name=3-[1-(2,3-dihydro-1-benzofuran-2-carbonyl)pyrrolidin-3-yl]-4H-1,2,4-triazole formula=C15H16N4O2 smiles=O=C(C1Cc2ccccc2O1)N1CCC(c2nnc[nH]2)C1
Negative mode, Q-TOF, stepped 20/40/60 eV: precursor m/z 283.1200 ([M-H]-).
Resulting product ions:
Ion m/z	rel_int	Annotation
94.042	0.388	C4H4N3-
108.057	0.111	C5H6N3-
117.034	0.044	C8H5O-
119.050	0.027	C8H7O-
135.068	0.042	C6H7N4-
137.084	1.000	C6H9N4-
145.029	0.022	C9H5O2-
283.120	0.712	C15H15N4O2-
Ion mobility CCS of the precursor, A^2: 170.9
